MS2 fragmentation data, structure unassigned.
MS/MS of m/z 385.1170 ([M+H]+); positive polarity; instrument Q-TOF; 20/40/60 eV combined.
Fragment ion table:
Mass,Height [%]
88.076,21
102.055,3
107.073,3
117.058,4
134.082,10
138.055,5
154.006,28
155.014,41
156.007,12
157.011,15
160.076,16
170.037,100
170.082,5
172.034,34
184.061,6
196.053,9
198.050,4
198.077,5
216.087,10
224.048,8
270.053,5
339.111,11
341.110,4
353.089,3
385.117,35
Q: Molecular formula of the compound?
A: C17H21ClN2O6
Q: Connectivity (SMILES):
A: COCC(C)(NC(=O)C1CC(=O)N(c2cc(Cl)ccc2OC)C1)C(=O)O
Q: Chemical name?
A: 2-{[1-(5-chloro-2-methoxyphenyl)-5-oxopyrrolidin-3-yl]formamido}-3-methoxy-2-methylpropanoic acid
